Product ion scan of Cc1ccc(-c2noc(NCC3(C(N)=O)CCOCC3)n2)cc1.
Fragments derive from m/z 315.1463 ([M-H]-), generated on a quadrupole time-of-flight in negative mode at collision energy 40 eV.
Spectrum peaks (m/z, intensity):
Intense (30-100%): 126.056 [C6H8NO2-] / 128.072 [C6H10NO2-] / 174.067 [C9H8N3O-]
Moderate (5-30%): 98.061 [C5H8NO-] / 108.046 [C6H6NO-] / 110.061 [C6H8NO-] / 297.134 [C16H17N4O2-]
Faint (0-5%): 203.093 [C10H11N4O-] / 315.147 [C16H19N4O3-]
